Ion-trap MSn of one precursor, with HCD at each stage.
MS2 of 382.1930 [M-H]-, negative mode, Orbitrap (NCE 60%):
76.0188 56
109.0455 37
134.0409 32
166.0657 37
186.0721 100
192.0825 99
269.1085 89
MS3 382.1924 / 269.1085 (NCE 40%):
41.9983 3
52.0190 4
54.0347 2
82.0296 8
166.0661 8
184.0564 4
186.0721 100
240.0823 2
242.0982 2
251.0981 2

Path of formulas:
C22H25FN3O2-, minus C3H12FNO2 gives C19H13N2-
1. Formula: C22H26FN3O2
2. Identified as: Losmapimod
3. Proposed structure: Cc1c(F)cc(C(=O)NC2CC2)cc1-c1ccc(C(=O)NCC(C)(C)C)cn1
